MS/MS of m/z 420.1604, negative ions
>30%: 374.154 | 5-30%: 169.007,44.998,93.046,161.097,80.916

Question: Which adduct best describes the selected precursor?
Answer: [M+HCOO]-
Question: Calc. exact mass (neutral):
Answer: 375.1617
Question: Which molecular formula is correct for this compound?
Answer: C19H25N3O3S
Question: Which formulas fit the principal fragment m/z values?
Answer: 374.154 C19H24N3O3S-; 169.007 C6H5N2O2S-; 93.046 C5H5N2-
Question: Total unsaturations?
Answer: 9
Question: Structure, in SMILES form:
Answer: C(Nc1ccc(S(=O)(=O)N(C)C)cn1)C1(c2ccccc2)CCOCC1
Question: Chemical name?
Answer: N,N-dimethyl-6-{[(4-phenyloxan-4-yl)methyl]amino}pyridine-3-sulfonamide
Question: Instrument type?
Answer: Orbitrap ID-X, MSn scans merged into one pseudo-MS2
Question: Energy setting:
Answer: NCE 15/20/40/60 merged
